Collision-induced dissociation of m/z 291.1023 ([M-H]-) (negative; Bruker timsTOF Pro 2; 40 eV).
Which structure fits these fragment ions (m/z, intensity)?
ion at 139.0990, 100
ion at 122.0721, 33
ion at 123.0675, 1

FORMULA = C14H17ClN4O
SMILES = Cc1nc(C(C)(C)NC(=O)Cc2ccc(Cl)cc2)n[nH]1
